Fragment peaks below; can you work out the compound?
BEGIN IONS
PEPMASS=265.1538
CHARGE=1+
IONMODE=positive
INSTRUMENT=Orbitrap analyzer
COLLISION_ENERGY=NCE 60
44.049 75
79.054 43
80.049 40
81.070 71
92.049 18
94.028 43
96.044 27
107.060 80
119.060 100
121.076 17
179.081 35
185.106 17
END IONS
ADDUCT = [M+H]+
NEUTRAL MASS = 264.1474
PRECURSOR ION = C14H21N2O3+
FRAGMENTS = 119.060 C7H7N2+, 107.060 C6H7N2+, 44.049 C2H6N+
FORMULA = C14H20N2O3
RDBE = 6
GROUPS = ester, alcohol, methoxy, aniline nitrogen, pyridine
SMILES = COC(=O)c1cccc(N(C)CC2CCCC2O)n1
